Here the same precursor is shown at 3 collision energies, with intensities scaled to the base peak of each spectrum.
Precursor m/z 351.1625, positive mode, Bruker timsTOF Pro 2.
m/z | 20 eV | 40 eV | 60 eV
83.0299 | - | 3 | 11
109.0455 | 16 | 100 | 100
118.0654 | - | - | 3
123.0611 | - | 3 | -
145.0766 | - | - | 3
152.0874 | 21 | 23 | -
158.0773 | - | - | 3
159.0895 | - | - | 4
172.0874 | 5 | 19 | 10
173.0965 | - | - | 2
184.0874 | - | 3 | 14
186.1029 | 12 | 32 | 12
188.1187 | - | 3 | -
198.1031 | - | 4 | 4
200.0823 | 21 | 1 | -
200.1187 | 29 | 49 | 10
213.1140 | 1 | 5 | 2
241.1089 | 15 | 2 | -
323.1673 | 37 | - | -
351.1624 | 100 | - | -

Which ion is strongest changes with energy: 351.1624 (C20H20FN4O+) at the low end, 109.0455 (C7H6F+) at the high end.
Precursor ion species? [M+H]+. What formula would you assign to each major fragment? 323.1673 C19H20FN4+; 241.1089 C13H13N4O+; 200.1187 C12H14N3+; 200.0823 C11H10N3O+; 186.1029 C11H12N3+; 184.0874 C11H10N3+; 172.0874 C10H10N3+; 152.0874 C9H11FN+. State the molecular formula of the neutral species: C20H19FN4O. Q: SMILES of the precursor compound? C1CN(Cc2cccc(F)c2)C(=O)CN1c1nc2c(cc1C#N)CCC2.
